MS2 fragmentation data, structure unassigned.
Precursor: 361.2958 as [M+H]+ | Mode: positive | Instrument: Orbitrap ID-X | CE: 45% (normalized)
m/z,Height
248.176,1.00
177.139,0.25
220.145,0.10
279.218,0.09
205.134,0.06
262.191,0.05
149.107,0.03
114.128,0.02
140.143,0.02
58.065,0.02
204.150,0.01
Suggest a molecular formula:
C21H36N4O
Please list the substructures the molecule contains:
amide, tertiary amine, aniline nitrogen, pyridine
Report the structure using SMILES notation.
CCN(CC)c1cc(CCC(=O)NCCN(C)C2CCCCC2)ccn1
